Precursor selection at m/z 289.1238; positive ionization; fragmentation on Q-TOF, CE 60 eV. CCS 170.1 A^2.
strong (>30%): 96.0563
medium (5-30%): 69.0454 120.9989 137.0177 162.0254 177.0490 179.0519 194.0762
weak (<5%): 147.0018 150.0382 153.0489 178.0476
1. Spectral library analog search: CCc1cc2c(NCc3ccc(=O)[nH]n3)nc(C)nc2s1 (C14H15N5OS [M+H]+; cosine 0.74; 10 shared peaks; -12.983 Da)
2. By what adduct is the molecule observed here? [M+H]+
3. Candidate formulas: C17H17FO3 (+1.2 ppm), C13H16N6S (+2.8 ppm), C12H18ClFN4O (+4.2 ppm); 35 CHNOPSFCl formulas within 10 ppm
4. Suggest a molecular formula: C13H16N6S
5. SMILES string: CCc1cc2c(NCc3cnn(C)n3)nc(C)nc2s1
